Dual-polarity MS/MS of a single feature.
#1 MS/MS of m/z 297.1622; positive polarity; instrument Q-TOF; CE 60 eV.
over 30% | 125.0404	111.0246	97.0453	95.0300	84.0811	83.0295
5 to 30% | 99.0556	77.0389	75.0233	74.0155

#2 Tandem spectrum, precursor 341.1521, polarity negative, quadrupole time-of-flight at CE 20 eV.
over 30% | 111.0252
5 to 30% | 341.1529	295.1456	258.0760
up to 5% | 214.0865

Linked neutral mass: 296.1549 from 297.1622 as [M+H]+; 296.1539 from 341.1521 as [M+HCOO]-
1. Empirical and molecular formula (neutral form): C15H21FN2O3
2. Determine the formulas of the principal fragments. from the [M+HCOO]- precursor, 295.1456 C15H20FN2O3-, 111.0252 C6H4FO-
3. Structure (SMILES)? CC(COc1ccc(F)cc1)NC(=O)NC1CCOC1C
